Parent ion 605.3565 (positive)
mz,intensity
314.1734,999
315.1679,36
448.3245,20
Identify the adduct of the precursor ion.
[2M+Na]+
What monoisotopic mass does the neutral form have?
291.1834
Empirical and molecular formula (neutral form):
C17H25NO3
Looking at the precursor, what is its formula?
C34H50N2NaO6+
Which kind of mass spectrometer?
Bruker timsTOF Pro 2
Energy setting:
20 eV
Collision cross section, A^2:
237.3
